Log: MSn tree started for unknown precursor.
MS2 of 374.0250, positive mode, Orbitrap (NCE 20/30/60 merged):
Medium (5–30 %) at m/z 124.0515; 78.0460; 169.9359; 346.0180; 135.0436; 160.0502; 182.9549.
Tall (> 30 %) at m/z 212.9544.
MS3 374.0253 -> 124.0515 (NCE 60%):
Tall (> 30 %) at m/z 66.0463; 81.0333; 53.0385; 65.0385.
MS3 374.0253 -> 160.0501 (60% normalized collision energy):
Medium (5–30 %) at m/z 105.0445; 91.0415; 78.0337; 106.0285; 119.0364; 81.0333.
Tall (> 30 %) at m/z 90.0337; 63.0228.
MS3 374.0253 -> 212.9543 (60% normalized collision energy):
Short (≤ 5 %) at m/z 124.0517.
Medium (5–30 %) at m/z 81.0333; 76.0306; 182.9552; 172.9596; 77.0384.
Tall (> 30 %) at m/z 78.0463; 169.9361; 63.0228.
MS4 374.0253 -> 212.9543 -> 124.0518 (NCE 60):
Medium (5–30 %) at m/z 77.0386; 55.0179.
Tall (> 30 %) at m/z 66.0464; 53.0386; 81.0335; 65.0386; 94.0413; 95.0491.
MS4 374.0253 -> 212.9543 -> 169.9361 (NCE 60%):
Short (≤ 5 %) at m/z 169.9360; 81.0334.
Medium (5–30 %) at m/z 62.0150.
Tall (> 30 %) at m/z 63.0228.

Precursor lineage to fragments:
C15H13BrN5O2+ -(C7H7N5)-> C8H6BrO2+ -(C2H3O)-> C6H3BrO+
1. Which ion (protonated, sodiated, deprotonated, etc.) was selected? [M+H]+
2. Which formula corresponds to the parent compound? C15H12BrN5O2
3. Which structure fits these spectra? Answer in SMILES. O(C)c1ccc(Br)c(C(=O)Nc2cccc(-c3nn[nH]n3)c2)c1
